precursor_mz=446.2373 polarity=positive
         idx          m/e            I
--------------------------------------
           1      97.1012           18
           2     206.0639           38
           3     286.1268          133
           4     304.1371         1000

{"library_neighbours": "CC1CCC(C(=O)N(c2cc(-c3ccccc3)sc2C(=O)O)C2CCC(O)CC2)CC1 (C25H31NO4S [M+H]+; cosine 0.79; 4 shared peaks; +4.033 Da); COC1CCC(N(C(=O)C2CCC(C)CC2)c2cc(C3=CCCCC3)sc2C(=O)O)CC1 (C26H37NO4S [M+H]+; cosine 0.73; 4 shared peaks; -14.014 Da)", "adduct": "[M+H]+", "neutral_mass": "445.2287", "formula": "C25H35NO4S", "class": "Thiophenes / Thiophene carboxylic acids and derivatives", "name": "Lomibuvir", "smiles": "CC1CCC(C(=O)N(c2cc(C#CC(C)(C)C)sc2C(=O)O)C2CCC(O)CC2)CC1", "instrument": "Orbitrap ID-X", "collision_energy": "NCE 20"}
